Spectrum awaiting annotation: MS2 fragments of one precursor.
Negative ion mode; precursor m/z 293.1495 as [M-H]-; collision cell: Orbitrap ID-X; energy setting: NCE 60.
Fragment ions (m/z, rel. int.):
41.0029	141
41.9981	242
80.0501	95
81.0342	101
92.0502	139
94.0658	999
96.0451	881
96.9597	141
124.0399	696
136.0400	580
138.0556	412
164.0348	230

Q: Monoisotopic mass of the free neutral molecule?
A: 294.1580
Q: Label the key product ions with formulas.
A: 138.0556 C7H8NO2-; 136.0400 C7H6NO2-; 124.0399 C6H6NO2-; 96.0451 C5H6NO-; 94.0658 C6H8N-
Q: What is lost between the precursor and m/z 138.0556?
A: C8H13NO2
Q: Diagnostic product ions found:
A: 41.9981 = cyanate
Q: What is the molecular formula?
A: C15H22N2O4
Q: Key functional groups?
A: amide, phenol, pyridine
Q: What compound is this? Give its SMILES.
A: CCC1(NC(=O)Cn2c(C)cc(O)cc2=O)CCOCC1
